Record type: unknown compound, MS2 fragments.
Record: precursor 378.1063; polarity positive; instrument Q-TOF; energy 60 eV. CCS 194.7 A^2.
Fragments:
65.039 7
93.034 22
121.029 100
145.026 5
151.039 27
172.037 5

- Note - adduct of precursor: [M+H]+
- Based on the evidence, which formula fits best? C18H14F3N3O3
- Proposed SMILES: O=C(Nc1cnn(-c2cccc(C(F)(F)F)c2)c1)c1occ2c1CCOC2
- What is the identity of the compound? N-{1-[3-(trifluoromethyl)phenyl]-1H-pyrazol-4-yl}-4H,6H,7H-furo[3,4-c]pyran-1-carboxamide
